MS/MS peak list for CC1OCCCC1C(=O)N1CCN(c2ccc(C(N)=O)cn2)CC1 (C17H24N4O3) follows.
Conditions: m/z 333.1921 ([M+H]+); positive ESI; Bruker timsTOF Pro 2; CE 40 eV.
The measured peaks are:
81.070:47[C6H9+] 99.081:235[C6H11O+] 147.056:55[C8H7N2O+] 164.082:999[C8H10N3O+] 190.098:640[C10H12N3O+] 191.096:170 207.125:602[C10H15N4O+] 233.104:170[C11H13N4O2+]
